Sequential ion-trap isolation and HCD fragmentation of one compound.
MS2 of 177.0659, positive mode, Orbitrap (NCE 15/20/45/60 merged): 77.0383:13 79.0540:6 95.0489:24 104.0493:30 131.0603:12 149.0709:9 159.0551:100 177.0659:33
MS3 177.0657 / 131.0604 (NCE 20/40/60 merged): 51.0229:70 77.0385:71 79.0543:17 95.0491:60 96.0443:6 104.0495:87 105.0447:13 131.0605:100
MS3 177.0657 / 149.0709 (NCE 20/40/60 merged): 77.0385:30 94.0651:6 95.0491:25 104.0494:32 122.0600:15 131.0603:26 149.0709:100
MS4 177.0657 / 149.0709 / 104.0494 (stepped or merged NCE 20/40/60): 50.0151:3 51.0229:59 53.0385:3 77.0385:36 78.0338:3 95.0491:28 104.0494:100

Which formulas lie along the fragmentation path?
C9H9N2O2+, minus CH2O2 gives C8H7N2+
C9H9N2O2+, minus CO gives C8H9N2O+, minus CH3NO gives C7H6N+
- By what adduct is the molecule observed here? [M+H]+
- Formula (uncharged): C9H8N2O2
- Putative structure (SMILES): Cc1ccn2cnc(C(=O)O)c2c1
